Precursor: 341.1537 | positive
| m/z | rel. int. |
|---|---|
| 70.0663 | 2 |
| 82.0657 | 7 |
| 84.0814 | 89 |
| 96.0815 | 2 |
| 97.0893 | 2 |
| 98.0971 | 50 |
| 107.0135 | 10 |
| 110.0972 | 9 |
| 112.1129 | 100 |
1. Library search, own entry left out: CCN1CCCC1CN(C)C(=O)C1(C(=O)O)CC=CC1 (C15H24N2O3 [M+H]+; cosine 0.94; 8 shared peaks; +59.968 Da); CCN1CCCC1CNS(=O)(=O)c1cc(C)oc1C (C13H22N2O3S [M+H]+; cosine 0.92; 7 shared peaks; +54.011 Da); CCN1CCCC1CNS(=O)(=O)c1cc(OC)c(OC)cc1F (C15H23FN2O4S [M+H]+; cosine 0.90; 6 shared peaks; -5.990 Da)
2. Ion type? [M+H]+
3. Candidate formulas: C9H21F5N6S (-1.3 ppm), C16H24N2O4S (+2.2 ppm), C13H28N2O4S2 (-7.7 ppm); 60 CHNOPSFCl formulas within 10 ppm
4. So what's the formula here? C16H24N2O4S
5. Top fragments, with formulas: 112.1129 C7H14N+, 110.0972 C7H12N+, 107.0135 C6H3O2+, 98.0971 C6H12N+, 84.0814 C5H10N+
6. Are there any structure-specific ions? 70.0663 = pyrrolinium (proline/pyrrolidine immonium)
7. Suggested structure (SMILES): O1CCOc2cccc(S(=O)(=O)N(C)CC3CCCN3CC)c21
8. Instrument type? Bruker timsTOF Pro 2
9. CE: 60 eV
10. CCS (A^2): 173.2
